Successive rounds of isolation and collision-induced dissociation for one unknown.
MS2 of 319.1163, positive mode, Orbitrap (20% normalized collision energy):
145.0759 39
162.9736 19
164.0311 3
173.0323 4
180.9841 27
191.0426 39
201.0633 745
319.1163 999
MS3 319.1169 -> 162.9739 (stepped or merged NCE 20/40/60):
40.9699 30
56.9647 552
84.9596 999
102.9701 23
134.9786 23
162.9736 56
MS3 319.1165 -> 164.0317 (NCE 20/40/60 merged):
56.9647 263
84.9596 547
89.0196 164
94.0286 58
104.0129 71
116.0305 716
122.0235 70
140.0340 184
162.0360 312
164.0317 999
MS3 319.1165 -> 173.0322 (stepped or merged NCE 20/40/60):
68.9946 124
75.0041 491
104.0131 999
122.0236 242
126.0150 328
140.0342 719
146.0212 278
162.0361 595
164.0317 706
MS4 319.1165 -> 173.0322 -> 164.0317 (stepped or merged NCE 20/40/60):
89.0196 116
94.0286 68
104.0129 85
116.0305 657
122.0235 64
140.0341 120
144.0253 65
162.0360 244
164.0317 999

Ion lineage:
C16H14F3N4+ -(C7H10FN3)-> C9H4F2N+
C16H14F3N4+ -(C9H10N2)-> C7H4F3N2+
1. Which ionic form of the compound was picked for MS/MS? [M+H]+
2. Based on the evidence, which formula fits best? C16H13F3N4
3. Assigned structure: c1ccc2c(c1)ncn2C1CN(c2cccc(C(F)(F)F)n2)C1
